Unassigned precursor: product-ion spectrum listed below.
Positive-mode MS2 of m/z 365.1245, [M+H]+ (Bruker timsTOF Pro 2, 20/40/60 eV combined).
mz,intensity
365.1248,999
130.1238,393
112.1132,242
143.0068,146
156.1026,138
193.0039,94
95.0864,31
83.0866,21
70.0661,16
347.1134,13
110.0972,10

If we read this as [M+H]+, the neutral should be 365.1245 - 1.0073 = 364.1172 Da.
Formula: C16H20ClF3N2O2, +1.9 ppm, RDBE 6 (one of 113 candidates at 10 ppm).
The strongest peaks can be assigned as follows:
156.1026 C8H14NO2+, loss of C8H7ClF3N
130.1238 C7H16NO+, loss of C9H5ClF3NO
112.1132 C7H14N+, loss of C9H7ClF3NO2
95.0864 C7H11+, loss of C9H10ClF3N2O2
Assigned: N-[1-(4-chlorophenyl)-2,2,2-trifluoroethyl]-3-(hydroxymethyl)-3,4-dimethylpyrrolidine-1-carboxamide / C16H20ClF3N2O2 / CC1CN(C(=O)NC(c2ccc(Cl)cc2)C(F)(F)F)CC1(C)CO
